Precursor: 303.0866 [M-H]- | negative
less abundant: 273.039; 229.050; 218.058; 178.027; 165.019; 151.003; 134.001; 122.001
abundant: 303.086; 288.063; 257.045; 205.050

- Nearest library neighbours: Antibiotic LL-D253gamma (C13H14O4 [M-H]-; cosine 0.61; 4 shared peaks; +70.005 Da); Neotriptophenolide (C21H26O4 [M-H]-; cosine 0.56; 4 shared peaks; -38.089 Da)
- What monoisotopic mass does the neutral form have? 304.0947
- Candidate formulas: C14H18F2O3S (-2.0 ppm), C16H16O6 (-2.7 ppm), C9H16N6O4S (-4.9 ppm); 25 CHNOPSFCl formulas within 5 ppm
- what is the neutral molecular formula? C16H16O6
- Molecular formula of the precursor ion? C16H15O6-
- Can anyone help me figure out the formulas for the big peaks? 288.063 C15H12O6-, 273.039 C14H9O6-, 257.045 C14H9O5-, 218.058 C12H10O4-, 205.050 C11H9O4-, 178.027 C9H6O4-, 165.019 C8H5O4-, 122.001 C6H2O3-
- Molecule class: Benzofurans
- Notes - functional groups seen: ketone; phenol; methoxy; benzene ring
- Please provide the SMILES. COC1=CC(=O)CC(C)C12Oc1cc(OC)cc(O)c1C2=O
- Instrument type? Orbitrap ID-X
- Energy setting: NCE 45
